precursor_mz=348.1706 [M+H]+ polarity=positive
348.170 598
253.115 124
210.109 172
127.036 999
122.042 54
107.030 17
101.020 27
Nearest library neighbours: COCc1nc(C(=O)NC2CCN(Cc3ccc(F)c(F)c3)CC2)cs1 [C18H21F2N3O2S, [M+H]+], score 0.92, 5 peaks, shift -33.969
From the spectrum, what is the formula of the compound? C16H21F4N3O
Deduced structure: CN(CC(F)F)C(=O)NC1CCN(Cc2ccc(F)c(F)c2)CC1
Instrument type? Bruker timsTOF Pro 2
Which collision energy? stepped 20/40/60 eV
Collision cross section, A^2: 175.6
